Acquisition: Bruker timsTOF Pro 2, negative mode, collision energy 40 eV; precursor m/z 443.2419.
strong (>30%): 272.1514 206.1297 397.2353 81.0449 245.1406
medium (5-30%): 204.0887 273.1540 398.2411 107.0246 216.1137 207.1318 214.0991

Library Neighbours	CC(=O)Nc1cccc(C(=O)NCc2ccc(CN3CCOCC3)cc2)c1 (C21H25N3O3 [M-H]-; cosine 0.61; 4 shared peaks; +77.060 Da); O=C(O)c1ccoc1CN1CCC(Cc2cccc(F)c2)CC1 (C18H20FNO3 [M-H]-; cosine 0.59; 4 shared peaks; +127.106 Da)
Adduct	[M+HCOO]-
Formula	C21H30N6O2
Fragments	397.2353 C21H29N6O2-, 272.1514 C14H18N5O-, 206.1297 C11H16N3O-
Neutral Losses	CH2O2 (formic acid from the adduct) to 397.2353
Smiles	n1cc(NC(=O)c2cnn(CC(=O)NC3CCCCC3)c2)c(C)n1C1CCCC1
